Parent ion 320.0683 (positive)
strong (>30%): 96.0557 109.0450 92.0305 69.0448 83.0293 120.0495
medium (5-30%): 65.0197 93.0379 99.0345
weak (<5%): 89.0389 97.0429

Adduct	[M+H]+
Formula	C12H12F3N3O2S
Diagnostic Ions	109.0450 = fluorobenzyl
Smiles	Cc1cc(F)ccc1S(=O)(=O)Nc1cnn(CC(F)F)c1
Instrument	Bruker timsTOF Pro 2
Collision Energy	60 eV
Ccs	169.3
